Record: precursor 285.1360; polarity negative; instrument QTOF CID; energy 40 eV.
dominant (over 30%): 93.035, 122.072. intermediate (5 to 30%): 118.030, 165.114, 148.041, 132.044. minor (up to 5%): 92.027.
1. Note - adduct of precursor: [M-H]-
2. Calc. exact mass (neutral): 286.1430
3. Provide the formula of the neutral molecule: C15H18N4O2
4. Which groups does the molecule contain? amide, phenol, benzene ring, pyrimidine
5. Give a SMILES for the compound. Cc1cc(C)nc(NCCNC(=O)c2ccc(O)cc2)n1
